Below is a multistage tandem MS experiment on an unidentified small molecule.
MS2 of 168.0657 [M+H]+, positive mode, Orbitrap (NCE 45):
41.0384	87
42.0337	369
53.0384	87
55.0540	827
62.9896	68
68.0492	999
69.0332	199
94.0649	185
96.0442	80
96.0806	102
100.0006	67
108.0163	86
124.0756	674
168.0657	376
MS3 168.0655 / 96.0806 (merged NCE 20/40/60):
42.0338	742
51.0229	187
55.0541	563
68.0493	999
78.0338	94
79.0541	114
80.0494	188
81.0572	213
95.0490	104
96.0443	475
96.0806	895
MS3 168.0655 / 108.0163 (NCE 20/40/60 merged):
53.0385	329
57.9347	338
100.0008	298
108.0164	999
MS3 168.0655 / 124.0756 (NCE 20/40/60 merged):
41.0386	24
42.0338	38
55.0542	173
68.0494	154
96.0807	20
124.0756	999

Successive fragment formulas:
C8H10NO3+, minus C2O3 gives C6H10N+
C8H10NO3+, minus CO2 gives C7H10NO+
formula: C8H9NO3
name: 2-cyclopropyl-4-methyl-1,3-oxazole-5-carboxylic acid
smiles: Cc1nc(C2CC2)oc1C(=O)O
